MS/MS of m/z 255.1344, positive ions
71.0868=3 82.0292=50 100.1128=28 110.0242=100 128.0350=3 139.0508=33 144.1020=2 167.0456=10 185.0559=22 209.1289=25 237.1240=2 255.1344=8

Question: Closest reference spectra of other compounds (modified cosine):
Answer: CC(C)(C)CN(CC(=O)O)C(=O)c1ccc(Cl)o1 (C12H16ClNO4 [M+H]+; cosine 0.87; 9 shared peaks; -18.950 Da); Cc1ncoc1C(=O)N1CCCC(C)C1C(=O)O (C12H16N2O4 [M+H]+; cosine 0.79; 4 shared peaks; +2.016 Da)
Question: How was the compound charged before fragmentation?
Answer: [M+H]+
Question: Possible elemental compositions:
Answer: C12H18N2O4 (+1.8 ppm), C15H17F3 (-4.4 ppm), C11H23ClO4 (-5.4 ppm); 15 CHNOPSFCl formulas within 10 ppm
Question: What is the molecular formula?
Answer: C12H18N2O4
Question: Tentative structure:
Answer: Cc1ncoc1C(=O)N(CC(=O)O)CC(C)(C)C
Question: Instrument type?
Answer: Bruker timsTOF Pro 2
Question: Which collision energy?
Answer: 20/40/60 eV combined
Question: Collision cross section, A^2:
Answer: 154.7
